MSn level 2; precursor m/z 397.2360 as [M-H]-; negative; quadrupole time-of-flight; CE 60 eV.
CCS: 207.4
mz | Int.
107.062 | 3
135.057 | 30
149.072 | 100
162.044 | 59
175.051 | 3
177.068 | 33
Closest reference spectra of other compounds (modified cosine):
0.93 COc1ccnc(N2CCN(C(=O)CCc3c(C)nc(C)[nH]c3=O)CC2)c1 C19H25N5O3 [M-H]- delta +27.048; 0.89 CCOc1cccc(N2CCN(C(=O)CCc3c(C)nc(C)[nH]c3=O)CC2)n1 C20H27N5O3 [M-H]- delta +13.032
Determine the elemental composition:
C21H30N6O2
Fragment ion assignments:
177.068 C9H9N2O2-, 149.072 C8H9N2O-, 135.057 C7H7N2O-
Does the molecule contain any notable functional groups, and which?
amide; tertiary amine; pyridine; piperazine; pyrimidine
Top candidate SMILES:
Cc1nc(C)c(CCC(=O)N2CCN(c3ccc(CN(C)C)cn3)CC2)c(=O)[nH]1
